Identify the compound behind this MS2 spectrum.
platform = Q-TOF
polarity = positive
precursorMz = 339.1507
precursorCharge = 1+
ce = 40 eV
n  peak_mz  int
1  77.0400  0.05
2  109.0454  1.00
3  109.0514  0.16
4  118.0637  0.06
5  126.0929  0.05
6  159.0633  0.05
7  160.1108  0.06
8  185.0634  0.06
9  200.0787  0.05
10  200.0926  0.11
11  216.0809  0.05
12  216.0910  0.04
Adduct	[M+H]+
Formula	C17H20F2N2O3
Smiles	c1(C)cccc(OC(F)F)c1NC(=O)C(=O)NCC1CC=CCC1
